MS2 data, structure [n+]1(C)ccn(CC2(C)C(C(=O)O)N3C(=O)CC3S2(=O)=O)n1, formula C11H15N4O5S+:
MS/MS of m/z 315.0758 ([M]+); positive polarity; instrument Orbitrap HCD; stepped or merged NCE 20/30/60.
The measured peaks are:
mz,intensity,formula
315.0756,697,C11H15N4O5S+
182.0925,365,C8H12N3O2+
168.0654,298,C8H10NO3+
122.0598,228,C7H8NO+
99.0437,647,C5H7O2+
96.0805,237,
94.0648,293,
84.0553,999,C3H6N3+
